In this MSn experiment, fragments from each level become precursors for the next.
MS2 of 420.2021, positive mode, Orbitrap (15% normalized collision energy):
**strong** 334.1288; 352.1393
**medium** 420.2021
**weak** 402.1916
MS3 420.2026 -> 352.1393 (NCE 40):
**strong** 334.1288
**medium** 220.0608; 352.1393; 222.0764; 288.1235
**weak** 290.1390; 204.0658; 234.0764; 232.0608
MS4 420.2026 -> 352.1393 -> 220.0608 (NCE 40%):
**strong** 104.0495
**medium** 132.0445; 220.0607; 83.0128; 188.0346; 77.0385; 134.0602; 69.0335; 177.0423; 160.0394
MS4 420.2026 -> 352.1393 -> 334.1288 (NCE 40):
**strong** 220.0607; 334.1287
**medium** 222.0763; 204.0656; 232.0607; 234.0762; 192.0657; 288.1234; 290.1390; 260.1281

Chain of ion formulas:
C22H30NO7+ -(C5H8)-> C17H22NO7+ -(C6H12O3)-> C11H10NO4+
C22H30NO7+ -(C5H8)-> C17H22NO7+ -(H2O)-> C17H20NO6+
- Adduct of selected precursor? [M+H]+
- Deduce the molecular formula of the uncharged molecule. C22H29NO7
- Translate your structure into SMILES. CCC(C)C(C(=O)O)N1Cc2c(OCC=C(C)C)c(C)c(OC)c(C(=O)O)c2C1=O
